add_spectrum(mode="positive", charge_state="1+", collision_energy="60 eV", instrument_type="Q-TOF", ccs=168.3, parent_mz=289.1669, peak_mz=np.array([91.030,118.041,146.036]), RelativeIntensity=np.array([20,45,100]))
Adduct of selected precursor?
[M+H]+
Elemental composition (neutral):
C15H20N4O2
Can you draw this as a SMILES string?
CC(C)COC1CCN(C(=O)c2cnn3cccnc23)C1
